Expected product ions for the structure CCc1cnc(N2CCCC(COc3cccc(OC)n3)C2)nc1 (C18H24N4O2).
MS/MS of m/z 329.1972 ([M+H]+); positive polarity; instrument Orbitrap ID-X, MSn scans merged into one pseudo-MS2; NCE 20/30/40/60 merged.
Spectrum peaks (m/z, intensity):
- > 30 %: 204.1495 [C12H18N3+] 150.1024 [C8H12N3+]
- 5–30 %: 329.1966 [C18H25N4O2+] 136.0867 [C7H10N3+] 135.0790 [C7H9N3+] 80.0494 [C5H6N+] 53.0385 [C4H5+]
- ≤ 5 %: 176.1181 [C10H14N3+] 162.1024 [C9H12N3+] 125.0708 124.0867 [C6H10N3+] 123.0915 109.0759 [C6H9N2+] 108.0806 [C7H10N+] 107.0603 [C6H7N2+] 94.0524 [C5H6N2+] 81.0697 [C6H9+] 79.0540 [C6H7+] 67.0415 [C4H5N+]
